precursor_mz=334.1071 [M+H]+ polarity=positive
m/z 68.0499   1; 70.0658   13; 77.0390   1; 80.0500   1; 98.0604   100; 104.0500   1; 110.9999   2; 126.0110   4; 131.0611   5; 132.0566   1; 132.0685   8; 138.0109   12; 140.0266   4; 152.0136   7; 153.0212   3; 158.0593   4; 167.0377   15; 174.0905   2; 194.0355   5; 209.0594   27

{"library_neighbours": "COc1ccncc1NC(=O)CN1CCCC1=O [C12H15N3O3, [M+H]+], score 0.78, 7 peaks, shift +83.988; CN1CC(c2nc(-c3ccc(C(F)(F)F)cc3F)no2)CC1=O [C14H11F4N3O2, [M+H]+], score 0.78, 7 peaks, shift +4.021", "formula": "C15H16ClN5O2", "precursor_ion": "C15H17ClN5O2+", "fragments": "194.0355 C11H4N3O+; 98.0604 C5H8NO+; 70.0658 C4H8N+", "smiles": "C1(=O)CCC(C(=O)Nc2nc(-c3ccccc3Cl)nn2C)N1C", "name": "N-[3-(2-chlorophenyl)-1-methyl-1H-1,2,4-triazol-5-yl]-1-methyl-5-oxopyrrolidine-2-carboxamide", "instrument": "Bruker timsTOF Pro 2", "collision_energy": "60 eV", "ccs": "178.3"}
